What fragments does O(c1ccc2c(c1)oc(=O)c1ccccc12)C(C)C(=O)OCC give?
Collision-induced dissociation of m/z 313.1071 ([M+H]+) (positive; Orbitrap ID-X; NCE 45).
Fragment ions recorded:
141.0695 32
168.0567 6 C12H8O+
169.0646 21 C12H9O+
184.0522 12 C12H8O2+
211.0755 8 C14H11O2+
212.0470 64 C13H8O3+
213.0547 100 C13H9O3+
239.0704 34 C15H11O3+
285.0765 26 C16H13O5+
313.1075 14 C18H17O5+
